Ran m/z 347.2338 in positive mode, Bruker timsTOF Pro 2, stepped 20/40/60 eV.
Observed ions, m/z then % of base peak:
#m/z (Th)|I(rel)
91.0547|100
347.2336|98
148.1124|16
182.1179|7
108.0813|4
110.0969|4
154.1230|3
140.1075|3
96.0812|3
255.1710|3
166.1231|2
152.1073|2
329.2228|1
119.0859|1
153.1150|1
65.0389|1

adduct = [M+H]+
formula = C20H30N2O3
name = 1-{4-benzyl-2-methyl-1-oxa-4,9-diazaspiro[5.5]undecan-9-yl}-2-ethoxyethan-1-one
smiles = CCOCC(=O)N1CCC2(CC1)CN(Cc1ccccc1)CC(C)O2
